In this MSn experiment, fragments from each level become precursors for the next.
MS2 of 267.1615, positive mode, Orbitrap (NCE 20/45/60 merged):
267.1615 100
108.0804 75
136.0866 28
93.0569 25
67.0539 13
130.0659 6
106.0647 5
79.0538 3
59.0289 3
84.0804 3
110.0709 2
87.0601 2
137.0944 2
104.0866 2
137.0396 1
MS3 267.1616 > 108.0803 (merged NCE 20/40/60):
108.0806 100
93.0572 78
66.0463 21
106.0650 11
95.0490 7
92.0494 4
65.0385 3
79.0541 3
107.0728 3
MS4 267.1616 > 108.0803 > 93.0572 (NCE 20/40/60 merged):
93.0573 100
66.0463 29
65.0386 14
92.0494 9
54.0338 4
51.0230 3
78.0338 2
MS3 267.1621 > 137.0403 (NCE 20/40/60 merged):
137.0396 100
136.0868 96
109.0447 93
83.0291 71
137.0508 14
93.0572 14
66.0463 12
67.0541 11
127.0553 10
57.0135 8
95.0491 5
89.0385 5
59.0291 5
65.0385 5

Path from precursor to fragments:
C13H20FN4O+ -(C6H10FN3O)-> C7H10N+ -(CH3)-> C6H7N+
C13H20FN4O+ -(C5H14N4)-> C8H6FO+
- Adduct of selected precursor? [M+H]+
- Which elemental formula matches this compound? C13H19FN4O
- Assigned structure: Cn1nnc2c1CC(C(=O)N1CCCC1CF)CC2
